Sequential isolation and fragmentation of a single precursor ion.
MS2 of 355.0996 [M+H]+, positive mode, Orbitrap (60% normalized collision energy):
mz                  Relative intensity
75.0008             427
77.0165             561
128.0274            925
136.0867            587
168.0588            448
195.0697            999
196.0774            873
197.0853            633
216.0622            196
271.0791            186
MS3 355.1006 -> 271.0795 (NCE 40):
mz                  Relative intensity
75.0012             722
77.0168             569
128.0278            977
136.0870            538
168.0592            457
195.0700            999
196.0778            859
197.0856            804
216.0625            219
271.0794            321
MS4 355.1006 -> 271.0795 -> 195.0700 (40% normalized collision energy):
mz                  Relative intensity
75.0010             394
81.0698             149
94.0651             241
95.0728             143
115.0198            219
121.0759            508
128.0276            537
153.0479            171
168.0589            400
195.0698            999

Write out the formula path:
C13H19N6O2S2+ -(C4H4O2)-> C9H15N6S2+
formula	C13H18N6O2S2
smiles	CC(=O)Nc1nnc(CCCCCc2nnc(NC(C)=O)s2)s1
